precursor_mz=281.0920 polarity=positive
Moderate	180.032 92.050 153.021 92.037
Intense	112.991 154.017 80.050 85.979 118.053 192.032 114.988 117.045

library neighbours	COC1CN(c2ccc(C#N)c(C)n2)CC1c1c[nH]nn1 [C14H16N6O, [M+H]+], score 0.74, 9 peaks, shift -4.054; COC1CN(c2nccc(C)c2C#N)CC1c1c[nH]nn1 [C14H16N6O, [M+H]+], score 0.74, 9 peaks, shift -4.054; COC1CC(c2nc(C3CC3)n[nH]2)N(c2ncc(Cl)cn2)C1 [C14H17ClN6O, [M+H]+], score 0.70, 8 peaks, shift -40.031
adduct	[M+H]+
formula	C11H13ClN6O
fragments	154.017 C6H5ClN3+; 112.991 C4H2ClN2+; 80.050 C5H6N+
smiles	COC1CN(c2ncc(Cl)cn2)CC1c1c[nH]nn1
instrument	Bruker timsTOF Pro 2
collision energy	60 eV
ccs	161.4
